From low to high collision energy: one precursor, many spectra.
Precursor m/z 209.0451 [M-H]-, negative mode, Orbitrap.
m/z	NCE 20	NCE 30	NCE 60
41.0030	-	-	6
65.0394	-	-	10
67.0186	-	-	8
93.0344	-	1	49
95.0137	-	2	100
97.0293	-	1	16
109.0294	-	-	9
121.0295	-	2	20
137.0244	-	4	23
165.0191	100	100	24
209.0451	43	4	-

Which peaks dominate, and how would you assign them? 165.0191 C8H5O4-; 137.0244 C7H5O3-; 121.0295 C7H5O2-; 93.0344 C6H5O-; 65.0394 C5H5-
From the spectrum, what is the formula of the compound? C10H10O5
Compound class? Benzenoids > Benzene and substituted derivatives > Benzoic acids and derivatives
Structural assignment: CC1OC(=O)c2c(O)cc(O)cc2C1O
